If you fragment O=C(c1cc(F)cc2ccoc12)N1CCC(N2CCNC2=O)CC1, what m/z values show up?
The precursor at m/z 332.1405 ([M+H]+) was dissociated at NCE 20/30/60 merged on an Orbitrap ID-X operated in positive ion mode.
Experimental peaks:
ABUNDANT (> 30 %): m/z 163.019 [C9H4FO2+]
LESS ABUNDANT (5–30 %): m/z 332.140 [C17H19FN3O3+] 152.118 [C8H14N3+] 135.024 [C8H4FO+] 107.029 [C7H4F+] 246.092 [C14H13FNO2+]
LOW ABUNDANCE (≤ 5 %): m/z 125.039
